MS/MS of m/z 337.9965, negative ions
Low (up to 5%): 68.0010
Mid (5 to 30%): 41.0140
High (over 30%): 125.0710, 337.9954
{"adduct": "[M-H]-", "neutral_mass": "339.0041", "formula": "C13H14BrN3OS", "smiles": "CC(C)CC(=O)Nc1nc(-c2ccc(Br)cc2)ns1", "instrument": "Orbitrap ID-X", "collision_energy": "stepped or merged NCE 20/30/45/60"}
